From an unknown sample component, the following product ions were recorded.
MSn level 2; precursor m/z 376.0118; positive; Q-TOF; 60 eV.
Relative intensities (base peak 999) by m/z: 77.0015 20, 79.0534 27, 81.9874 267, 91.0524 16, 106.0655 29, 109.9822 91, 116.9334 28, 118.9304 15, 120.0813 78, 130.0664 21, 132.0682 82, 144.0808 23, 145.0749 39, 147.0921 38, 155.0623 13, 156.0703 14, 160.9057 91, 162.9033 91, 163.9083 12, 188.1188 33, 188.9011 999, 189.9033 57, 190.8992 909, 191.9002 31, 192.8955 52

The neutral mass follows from [M+H]+ as 376.0118 - 1.0073 = 375.0045 Da.
The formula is C16H14BrN3OS (+1.1 ppm, RDBE 11).
Here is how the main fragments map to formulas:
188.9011 C5H2BrOS+, loss of C11H13N3
188.1188 C11H14N3+, loss of C5HBrOS
160.9057 C4H2BrS+, loss of C12H13N3O
81.9874 C4H2S+, loss of C12H13BrN3O
Structural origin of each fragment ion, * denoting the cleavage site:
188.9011 *C(=O)c1sccc1Br
188.1188 *Nc1cc(C)nn1-c1ccc(C)cc1
160.9057 *c1sccc1Br
81.9874 *c1ccsc1*
Spectrum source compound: Cc1ccc(-n2nc(C)cc2NC(=O)c2sccc2Br)cc1, C16H14BrN3OS.
